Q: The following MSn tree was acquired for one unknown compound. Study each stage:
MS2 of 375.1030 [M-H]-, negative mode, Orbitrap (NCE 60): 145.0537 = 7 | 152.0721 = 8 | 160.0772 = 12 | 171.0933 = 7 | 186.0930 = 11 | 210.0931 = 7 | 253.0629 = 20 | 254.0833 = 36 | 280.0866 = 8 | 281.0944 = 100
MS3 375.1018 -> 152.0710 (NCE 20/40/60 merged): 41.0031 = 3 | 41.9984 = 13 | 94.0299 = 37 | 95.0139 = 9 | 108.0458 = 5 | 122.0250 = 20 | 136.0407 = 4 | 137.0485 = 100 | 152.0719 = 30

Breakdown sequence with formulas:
C18H19N2O5S- -(C10H9NO3S)-> C8H10NO2-
Q: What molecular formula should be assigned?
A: C18H20N2O5S
Q: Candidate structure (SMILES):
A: c1(OC)cc(NS(=O)(=O)c2ccc3c(c2)CCCC(=O)N3)cc(OC)c1
